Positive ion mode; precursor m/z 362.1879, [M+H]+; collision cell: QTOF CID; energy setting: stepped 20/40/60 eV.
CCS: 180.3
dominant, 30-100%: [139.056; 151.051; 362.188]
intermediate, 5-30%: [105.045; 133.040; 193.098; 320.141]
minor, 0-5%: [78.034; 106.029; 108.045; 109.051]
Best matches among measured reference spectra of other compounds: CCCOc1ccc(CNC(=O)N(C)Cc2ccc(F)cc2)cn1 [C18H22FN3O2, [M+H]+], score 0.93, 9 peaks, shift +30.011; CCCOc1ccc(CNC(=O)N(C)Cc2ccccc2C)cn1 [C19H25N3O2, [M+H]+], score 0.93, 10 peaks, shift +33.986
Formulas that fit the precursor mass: C19H24FN3O3 (+1.3 ppm), C10H29FN7O2PS (-5.2 ppm), C12H27N9S2 (-6.8 ppm), C15H28FN5S2 (+10.0 ppm); 59 CHNOPSFCl formulas within 10 ppm
Molecular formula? C19H24FN3O3
What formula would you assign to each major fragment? 320.141 C16H19FN3O3+, 193.098 C10H13N2O2+, 139.056 C8H8FO+, 133.040 C7H5N2O+, 106.029 C6H4NO+, 105.045 C6H5N2+
What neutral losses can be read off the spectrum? C3H6 (propene) to 320.141
Deduced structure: CCCOc1ccc(CNC(=O)N(C)Cc2ccc(OC)c(F)c2)cn1
